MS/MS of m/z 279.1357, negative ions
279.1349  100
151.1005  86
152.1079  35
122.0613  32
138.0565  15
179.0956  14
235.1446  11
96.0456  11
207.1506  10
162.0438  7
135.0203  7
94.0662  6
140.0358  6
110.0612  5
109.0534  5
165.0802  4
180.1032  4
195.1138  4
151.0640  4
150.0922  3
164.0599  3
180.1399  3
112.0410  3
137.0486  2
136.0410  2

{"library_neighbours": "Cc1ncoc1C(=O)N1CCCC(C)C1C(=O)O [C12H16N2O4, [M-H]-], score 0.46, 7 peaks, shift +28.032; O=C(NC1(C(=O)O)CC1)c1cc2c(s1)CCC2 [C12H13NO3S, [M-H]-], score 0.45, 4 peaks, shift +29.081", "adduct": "[M-H]-", "formula": "C14H20N2O4", "smiles": "CCC(CC)c1cc(C(=O)N(CC(=O)O)C2CC2)on1", "name": "2-{N-cyclopropyl-1-[3-(pentan-3-yl)-1,2-oxazol-5-yl]formamido}acetic acid", "instrument": "Bruker timsTOF Pro 2", "collision_energy": "20 eV", "ccs": "169.4"}
